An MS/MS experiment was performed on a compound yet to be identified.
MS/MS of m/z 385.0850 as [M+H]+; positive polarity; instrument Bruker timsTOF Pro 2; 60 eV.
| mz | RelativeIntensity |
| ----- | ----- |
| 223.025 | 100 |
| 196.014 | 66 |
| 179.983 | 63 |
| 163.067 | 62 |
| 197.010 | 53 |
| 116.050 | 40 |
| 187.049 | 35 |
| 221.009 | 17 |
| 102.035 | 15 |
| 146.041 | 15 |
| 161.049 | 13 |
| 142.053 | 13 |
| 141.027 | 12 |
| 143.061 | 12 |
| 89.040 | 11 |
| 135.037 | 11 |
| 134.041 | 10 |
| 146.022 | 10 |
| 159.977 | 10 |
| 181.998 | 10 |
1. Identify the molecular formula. C17H13ClF4N4
2. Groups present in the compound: aniline nitrogen, nitrile, benzene ring, pyridine, piperazine, trifluoromethyl, aryl fluoride
3. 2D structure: N#Cc1ccc(N2CCN(c3ncc(C(F)(F)F)cc3Cl)CC2)c(F)c1
